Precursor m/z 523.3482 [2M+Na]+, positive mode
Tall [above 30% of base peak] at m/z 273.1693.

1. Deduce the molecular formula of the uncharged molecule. C13H22N4O
2. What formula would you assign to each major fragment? 273.1693 C13H22N4NaO+
3. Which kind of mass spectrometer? Bruker timsTOF Pro 2
4. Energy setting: stepped 20/40/60 eV
5. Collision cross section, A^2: 233.9
